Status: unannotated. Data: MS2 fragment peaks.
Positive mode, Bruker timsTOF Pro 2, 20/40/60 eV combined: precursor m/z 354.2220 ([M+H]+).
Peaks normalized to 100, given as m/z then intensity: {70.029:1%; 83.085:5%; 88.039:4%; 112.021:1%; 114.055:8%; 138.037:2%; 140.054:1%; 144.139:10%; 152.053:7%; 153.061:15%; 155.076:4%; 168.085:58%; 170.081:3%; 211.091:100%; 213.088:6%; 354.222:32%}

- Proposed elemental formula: C18H31N3O2S
- Identify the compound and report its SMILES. C1COCC(CC(C)C)N1C(=O)NCCc1nc(C(C)(C)C)cs1
